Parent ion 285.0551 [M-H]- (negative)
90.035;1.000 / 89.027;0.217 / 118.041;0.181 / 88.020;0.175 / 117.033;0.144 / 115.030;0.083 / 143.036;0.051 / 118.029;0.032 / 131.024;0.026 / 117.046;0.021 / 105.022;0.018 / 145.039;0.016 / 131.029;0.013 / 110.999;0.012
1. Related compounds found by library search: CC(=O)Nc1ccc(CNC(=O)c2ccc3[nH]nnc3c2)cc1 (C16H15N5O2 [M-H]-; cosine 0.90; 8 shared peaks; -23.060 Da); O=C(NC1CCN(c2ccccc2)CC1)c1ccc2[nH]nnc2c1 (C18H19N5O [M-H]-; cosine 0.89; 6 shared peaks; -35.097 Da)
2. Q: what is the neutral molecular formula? C14H11ClN4O
3. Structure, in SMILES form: O=C(NCc1ccc(Cl)cc1)c1cccc2nn[nH]c12
4. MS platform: Bruker timsTOF Pro 2
5. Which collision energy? 60 eV
6. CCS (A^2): 167.6
